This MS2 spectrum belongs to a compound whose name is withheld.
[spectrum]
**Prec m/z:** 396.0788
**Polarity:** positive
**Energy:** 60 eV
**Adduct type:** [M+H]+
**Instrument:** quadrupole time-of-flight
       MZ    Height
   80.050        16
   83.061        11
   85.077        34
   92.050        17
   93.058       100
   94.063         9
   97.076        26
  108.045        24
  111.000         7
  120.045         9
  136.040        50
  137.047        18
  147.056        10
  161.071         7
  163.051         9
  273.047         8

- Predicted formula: C17H18ClN3O4S
- Chemical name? 2-{[4-(3-chlorobenzenesulfonyl)piperazin-1-yl]methyl}pyridine-3-carboxylic acid
- Annotation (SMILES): O=S(=O)(c1cccc(Cl)c1)N1CCN(Cc2ncccc2C(=O)O)CC1
